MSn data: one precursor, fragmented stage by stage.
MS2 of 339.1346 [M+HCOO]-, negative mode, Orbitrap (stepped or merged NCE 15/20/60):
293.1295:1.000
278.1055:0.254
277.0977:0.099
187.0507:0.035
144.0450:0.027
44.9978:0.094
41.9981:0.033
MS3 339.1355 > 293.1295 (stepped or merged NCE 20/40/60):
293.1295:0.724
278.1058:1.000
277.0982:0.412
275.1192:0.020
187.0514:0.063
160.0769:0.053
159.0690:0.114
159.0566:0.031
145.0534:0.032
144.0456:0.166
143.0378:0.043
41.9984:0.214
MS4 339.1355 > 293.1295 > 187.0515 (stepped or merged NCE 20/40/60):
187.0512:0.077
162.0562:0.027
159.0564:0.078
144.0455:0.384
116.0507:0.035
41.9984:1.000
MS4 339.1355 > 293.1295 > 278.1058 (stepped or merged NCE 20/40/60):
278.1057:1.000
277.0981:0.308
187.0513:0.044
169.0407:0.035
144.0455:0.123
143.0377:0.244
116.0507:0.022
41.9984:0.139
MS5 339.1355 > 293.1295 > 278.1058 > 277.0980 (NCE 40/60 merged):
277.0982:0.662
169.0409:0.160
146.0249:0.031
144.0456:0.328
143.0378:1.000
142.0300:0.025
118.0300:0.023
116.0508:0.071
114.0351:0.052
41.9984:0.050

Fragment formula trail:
C19H19N2O4- -(CH2O2)-> C18H17N2O2- -(C8H10)-> C10H7N2O2-
C19H19N2O4- -(CH2O2)-> C18H17N2O2- -(CH3)-> C17H14N2O2- -(H)-> C17H13N2O2-
1. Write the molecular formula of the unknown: C18H18N2O2
2. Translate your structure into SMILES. CC1(C)C(=O)Nc2cc(C(=O)NCc3ccccc3)ccc21
